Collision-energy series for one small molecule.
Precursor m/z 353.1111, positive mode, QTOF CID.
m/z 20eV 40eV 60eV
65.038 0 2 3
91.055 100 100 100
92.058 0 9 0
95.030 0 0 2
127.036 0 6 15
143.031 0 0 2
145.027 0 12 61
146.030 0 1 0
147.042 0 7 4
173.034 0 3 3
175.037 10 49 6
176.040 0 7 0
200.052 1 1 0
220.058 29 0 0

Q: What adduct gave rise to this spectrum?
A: [M+H]+
Q: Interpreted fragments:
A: 220.058 C9H9F3NO2+, 175.037 C8H6F3O+, 145.027 C7H4F3+, 127.036 C7H5F2+, 91.055 C7H7+
Q: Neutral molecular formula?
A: C17H15F3N2O3
Q: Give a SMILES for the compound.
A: O=C(COc1cccc(C(F)(F)F)c1)NC(=O)NCc1ccccc1
